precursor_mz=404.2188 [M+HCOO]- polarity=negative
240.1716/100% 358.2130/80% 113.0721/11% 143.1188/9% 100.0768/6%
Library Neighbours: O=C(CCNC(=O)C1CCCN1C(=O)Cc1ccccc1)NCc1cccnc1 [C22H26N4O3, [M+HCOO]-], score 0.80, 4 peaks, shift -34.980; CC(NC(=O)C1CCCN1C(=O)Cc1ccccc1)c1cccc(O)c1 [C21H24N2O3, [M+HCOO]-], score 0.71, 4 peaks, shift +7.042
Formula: C20H29N3O3
Fragments: 358.2130 C20H28N3O3-, 240.1716 C12H22N3O2-, 143.1188 C7H15N2O-, 113.0721 C5H9N2O-, 100.0768 C5H10NO-
Groups: amide; benzene ring; pyrrolidine
Smiles: CC(C)(C)C(=O)NCCNC(=O)C1CCCN1C(=O)Cc1ccccc1
Instrument: Bruker timsTOF Pro 2
Collision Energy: stepped 20/40/60 eV
Ccs: 199.9
